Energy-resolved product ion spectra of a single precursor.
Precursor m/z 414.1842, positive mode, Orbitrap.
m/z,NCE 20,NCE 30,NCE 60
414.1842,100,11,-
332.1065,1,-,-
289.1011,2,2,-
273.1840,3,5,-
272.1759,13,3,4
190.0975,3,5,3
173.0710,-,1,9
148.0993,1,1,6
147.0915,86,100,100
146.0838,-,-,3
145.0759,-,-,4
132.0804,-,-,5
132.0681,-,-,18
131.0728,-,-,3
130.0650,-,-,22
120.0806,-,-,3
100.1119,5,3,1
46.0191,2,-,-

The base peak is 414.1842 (C22H28N3O3S+) when the collision energy is low and 147.0915 (C9H11N2+) when it is high.
Adduct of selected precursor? [M+H]+
Deduce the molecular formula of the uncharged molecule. C22H27N3O3S
Annotation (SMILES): O=C(Nc1ccc2c(c1)CCCN2S(=O)(=O)c1ccccc1)NC1CCCCC1
